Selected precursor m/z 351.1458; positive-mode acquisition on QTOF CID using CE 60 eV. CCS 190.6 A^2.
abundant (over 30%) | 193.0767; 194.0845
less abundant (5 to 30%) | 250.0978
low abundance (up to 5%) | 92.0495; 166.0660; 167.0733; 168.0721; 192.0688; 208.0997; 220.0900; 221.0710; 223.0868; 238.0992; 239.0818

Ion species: [M+H]+. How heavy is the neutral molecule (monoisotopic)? 350.1379. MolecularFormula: C19H18N4O3. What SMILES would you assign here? NC(=O)C1COCCN1C(=O)c1ccc(-n2cnc3ccccc32)cc1.
